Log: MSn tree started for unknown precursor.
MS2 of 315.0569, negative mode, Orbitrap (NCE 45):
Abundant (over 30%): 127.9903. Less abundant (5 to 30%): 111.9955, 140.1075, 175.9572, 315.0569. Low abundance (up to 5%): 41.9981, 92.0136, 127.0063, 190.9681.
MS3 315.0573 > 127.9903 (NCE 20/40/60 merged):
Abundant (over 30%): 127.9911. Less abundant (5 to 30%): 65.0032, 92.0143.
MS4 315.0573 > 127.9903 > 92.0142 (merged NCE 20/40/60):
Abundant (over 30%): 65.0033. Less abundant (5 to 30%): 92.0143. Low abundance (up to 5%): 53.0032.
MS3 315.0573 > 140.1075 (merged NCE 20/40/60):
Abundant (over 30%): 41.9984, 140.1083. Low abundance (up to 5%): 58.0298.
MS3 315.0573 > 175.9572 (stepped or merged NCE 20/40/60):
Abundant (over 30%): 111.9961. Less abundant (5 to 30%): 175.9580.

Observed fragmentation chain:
C13H16ClN2O3S- -(C5H2ClNO2S)-> C8H14NO-
C13H16ClN2O3S- -(C8H13NO)-> C5H3ClNO2S-
1. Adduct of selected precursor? [M-H]-
2. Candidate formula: C13H17ClN2O3S
3. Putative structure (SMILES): CC1(C)CCCC1C(=O)NS(=O)(=O)c1cncc(Cl)c1
